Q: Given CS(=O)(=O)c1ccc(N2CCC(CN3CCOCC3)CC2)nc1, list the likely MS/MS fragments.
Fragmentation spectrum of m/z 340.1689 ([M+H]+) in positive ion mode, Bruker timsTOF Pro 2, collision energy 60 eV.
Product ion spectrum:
[
185.039, 100%
174.116, 78%
106.053, 45%
146.084, 43%
199.055, 40%
120.069, 29%
253.101, 29%
225.070, 24%
223.054, 17%
197.039, 14%
145.077, 13%
156.012, 13%
82.066, 12%
100.076, 11%
132.069, 10%
131.062, 9%
]
